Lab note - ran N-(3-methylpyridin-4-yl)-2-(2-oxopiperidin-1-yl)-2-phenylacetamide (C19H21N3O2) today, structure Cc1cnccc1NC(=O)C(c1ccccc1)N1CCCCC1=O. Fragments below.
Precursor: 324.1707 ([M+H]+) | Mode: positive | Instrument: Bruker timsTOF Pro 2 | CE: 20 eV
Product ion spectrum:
109.077 100.0 <C6H9N2+>; 188.107 54.7 <C12H14NO+>; 216.102 67.0 <C13H14NO2+>; 324.172 2.4 <C19H22N3O2+>
CCS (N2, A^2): 180.1
